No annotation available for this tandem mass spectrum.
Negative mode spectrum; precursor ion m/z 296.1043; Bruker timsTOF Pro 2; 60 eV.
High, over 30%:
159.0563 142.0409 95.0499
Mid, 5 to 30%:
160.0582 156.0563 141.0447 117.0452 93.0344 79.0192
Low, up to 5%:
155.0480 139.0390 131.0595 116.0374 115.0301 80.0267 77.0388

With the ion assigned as [M-H]-, the free molecule has mass 296.1043 + 1.0073 = 297.1116.
Of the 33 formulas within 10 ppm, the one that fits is C16H15N3O3 (+0.8 ppm, RDBE 11).
Which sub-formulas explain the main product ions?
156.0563 C9H6N3-, loss of C7H8O3
142.0409 C8H4N3-, loss of C8H10O3
117.0452 C7H5N2-, loss of C9H9NO3
115.0301 C7H3N2-, loss of C9H11NO3
95.0499 C6H7O-, loss of C10H7N3O2
93.0344 C6H5O-, loss of C10H9N3O2
79.0192 C5H3O-, loss of C11H11N3O2
Best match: CC(=O)Nc1ccccc1-c1noc(-c2cc(C)oc2C)n1 [C16H15N3O3]
